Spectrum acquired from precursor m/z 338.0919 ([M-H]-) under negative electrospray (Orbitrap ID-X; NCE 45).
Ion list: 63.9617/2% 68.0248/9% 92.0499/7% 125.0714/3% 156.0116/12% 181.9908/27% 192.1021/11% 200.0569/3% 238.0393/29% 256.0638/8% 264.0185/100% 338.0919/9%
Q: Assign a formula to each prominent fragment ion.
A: 264.0185 C9H6N5O3S-; 256.0638 C11H14NO4S-; 238.0393 C8H8N5O2S-; 192.1021 C11H14NO2-; 92.0499 C6H6N-; 68.0248 C2H2N3-
Q: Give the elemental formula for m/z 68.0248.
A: C2H2N3-
Q: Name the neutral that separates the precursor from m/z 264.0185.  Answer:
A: C4H10O
Q: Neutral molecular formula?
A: C13H17N5O4S
Q: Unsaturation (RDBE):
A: 8
Q: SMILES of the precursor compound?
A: CCCCOC(=O)Nc1ccc(S(=O)(=O)Nn2cnnc2)cc1
